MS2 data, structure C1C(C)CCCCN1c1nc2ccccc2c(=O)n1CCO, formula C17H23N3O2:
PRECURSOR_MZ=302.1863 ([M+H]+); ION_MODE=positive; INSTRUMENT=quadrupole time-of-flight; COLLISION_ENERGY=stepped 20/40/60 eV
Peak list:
90.0345 [20], 114.1282 [2] [C7H16N+], 145.0408 [4] [C8H5N2O+], 146.0246 [100], 189.0668 [91] [C10H9N2O2+], 302.1871 [84] [C17H24N3O2+]
